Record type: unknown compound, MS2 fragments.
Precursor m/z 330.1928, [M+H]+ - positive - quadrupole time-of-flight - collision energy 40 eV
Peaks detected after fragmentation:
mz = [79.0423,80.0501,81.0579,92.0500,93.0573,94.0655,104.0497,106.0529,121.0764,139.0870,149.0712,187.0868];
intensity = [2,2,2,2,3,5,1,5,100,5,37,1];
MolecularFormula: C17H23N5O2. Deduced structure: CN(C)c1ccc(C(=O)N2CC(CO)C(c3cnn(C)c3)C2)nc1.
